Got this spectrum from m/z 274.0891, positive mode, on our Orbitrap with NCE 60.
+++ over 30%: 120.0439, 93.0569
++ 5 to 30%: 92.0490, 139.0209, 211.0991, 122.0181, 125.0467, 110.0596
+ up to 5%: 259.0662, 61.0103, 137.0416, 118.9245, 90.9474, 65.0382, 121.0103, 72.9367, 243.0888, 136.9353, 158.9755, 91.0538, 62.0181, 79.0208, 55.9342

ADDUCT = [M+H]+
FORMULA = C15H15NO2S
SMILES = Cc1ccc(C(=O)Cc2ccc([S+](C)[O-])cc2)cn1
